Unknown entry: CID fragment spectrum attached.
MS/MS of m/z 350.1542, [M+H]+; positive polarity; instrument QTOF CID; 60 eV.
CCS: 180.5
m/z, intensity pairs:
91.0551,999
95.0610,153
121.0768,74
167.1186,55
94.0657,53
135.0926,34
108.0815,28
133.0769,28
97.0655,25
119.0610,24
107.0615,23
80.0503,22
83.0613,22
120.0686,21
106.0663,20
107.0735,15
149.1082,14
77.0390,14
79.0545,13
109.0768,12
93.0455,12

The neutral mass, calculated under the [M+H]+ assumption, is 350.1542 - 1.0073 = 349.1469 Da.
Formula: C17H23N3O3S, +2.6 ppm, RDBE 8 (one of 61 candidates at 10 ppm).
With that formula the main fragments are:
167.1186 C9H15N2O+, loss of C8H9NO2S
135.0926 C8H11N2+, loss of C9H13NO3S
121.0768 C7H9N2+, loss of C10H15NO3S
95.0610 C5H7N2+, loss of C12H17NO3S
94.0657 C6H8N+, loss of C11H16N2O3S
91.0551 C7H7+, loss of C10H17N3O3S
Here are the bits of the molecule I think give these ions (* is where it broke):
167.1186 *C1CCCOC1c1cnn(C)c1
95.0610 *C(*)c1cnn(C)c1
91.0551 *c1ccccc1C
Name: 2-methyl-N-{[(2R,3S)-2-(1-methyl-1H-pyrazol-4-yl)oxan-3-yl]methyl}benzene-1-sulfonamide; Formula: C17H23N3O3S; SMILES: Cc1ccccc1S(=O)(=O)NCC1CCCOC1c1cnn(C)c1
